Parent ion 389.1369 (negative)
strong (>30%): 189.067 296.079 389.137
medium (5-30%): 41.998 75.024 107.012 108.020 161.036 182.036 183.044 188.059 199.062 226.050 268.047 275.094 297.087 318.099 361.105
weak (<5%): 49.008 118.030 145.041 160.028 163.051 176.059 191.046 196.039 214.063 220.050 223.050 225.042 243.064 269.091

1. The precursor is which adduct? [M-H]-
2. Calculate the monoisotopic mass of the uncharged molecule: 390.1440
3. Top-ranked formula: C20H18N6O3
4. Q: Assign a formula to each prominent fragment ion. 296.079 C14H10N5O3-, 189.067 C10H9N2O2-, 188.059 C10H8N2O2-, 75.024 C6H3-, 41.998 CNO-
5. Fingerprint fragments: 41.998 = cyanate
6. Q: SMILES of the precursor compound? CCn1c(=O)[nH]c2cc(C(=O)Nc3cnn(Cc4cccnc4)c3)ccc2c1=O
7. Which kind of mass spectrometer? Orbitrap ID-X, MSn scans merged into one pseudo-MS2
8. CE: NCE 20/40/45/60 merged
